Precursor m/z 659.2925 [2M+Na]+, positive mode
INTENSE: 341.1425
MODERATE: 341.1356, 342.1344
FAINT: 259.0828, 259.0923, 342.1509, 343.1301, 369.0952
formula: C16H22N4OS
precursor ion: C32H44N8NaO2S2+
groups: amide; pyrazole; thiazole
smiles: C(CC(=O)NC(C)c1nc2c(s1)CCCC2)n1cc(C)cn1
instrument: Bruker timsTOF Pro 2
collision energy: 40 eV
ccs: 252.1
